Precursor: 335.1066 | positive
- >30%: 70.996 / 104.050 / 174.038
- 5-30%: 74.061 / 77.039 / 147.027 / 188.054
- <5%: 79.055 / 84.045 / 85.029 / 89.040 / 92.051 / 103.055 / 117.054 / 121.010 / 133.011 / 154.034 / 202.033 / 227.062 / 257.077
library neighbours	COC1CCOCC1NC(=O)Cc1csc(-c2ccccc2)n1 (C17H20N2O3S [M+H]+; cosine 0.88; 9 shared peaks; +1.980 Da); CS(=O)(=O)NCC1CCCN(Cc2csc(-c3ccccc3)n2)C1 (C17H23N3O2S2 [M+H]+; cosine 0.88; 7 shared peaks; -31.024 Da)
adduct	[M+H]+
formula	C16H18N2O4S
fragments	202.033 C11H8NOS+; 174.038 C10H8NS+; 85.029 C4H5O2+; 77.039 C6H5+; 74.061 C3H8NO+
smiles	COC(=O)C(C)(CO)NC(=O)Cc1csc(-c2ccccc2)n1
instrument	Bruker timsTOF Pro 2
collision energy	60 eV
ccs	178.8
